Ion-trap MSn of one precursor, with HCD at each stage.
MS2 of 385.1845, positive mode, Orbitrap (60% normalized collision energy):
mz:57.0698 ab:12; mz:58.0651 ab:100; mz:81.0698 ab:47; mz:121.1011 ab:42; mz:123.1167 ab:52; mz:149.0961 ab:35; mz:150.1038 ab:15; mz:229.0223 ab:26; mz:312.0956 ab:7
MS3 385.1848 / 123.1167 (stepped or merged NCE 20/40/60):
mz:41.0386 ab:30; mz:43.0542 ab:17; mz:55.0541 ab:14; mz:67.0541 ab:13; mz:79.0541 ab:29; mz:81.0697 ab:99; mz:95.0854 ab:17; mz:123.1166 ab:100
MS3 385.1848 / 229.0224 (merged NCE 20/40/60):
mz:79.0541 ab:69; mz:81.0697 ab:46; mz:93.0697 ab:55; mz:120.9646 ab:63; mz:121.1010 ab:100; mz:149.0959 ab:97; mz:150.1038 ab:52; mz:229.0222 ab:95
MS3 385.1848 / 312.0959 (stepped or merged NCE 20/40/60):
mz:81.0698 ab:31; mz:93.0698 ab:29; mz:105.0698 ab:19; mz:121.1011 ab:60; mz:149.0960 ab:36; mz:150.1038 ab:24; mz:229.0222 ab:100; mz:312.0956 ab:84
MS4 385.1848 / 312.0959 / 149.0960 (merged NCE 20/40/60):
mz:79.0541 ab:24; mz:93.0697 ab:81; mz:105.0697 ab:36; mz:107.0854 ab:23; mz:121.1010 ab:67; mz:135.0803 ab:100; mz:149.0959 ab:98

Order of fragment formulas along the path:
C19H34BrN2O+, minus C10H19BrN2O gives C9H15+
C19H34BrN2O+, minus C9H20N2 gives C10H14BrO+
C19H34BrN2O+, minus C4H11N gives C15H23BrNO+, minus C5H10BrN gives C10H13O+
ADDUCT	[M+H]+
FORMULA	C19H33BrN2O
SMILES	CC1(C)CC(NC(=O)C23CCC(C)(C2Br)C3(C)C)CC(C)(C)N1
